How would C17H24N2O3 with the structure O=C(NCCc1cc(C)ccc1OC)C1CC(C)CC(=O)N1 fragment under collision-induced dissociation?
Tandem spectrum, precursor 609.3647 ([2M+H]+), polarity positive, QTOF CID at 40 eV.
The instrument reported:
112.076 8 C6H10NO+
149.097 26 C10H13O+
166.123 30 C10H16NO+
305.186 100 C17H25N2O3+
